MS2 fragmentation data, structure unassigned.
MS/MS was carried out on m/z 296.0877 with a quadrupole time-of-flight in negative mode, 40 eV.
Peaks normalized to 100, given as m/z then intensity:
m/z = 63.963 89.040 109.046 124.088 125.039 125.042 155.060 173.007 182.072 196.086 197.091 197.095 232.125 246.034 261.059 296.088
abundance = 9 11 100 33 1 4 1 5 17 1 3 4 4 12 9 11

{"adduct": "[M-H]-", "formula": "C13H16FN3O2S", "groups": "aniline nitrogen; sulfonamide; benzene ring; pyrazole; aryl fluoride", "smiles": "Cc1ccc(F)c(S(=O)(=O)Nc2c(C)c(C)nn2C)c1"}
